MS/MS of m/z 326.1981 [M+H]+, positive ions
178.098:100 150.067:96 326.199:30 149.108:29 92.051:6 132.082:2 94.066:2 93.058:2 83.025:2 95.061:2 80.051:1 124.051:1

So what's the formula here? C18H23N5O
Product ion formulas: 178.098 C9H12N3O+, 150.067 C7H8N3O+, 149.108 C9H13N2+
Functional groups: urea, pyridine, pyrazole
Suggested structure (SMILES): Cn1nc(C2CCC2)cc1NC(=O)N(Cc1cccnc1)C1CC1
Instrument: Bruker timsTOF Pro 2
CE: 20/40/60 eV combined
Collision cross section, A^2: 186.6
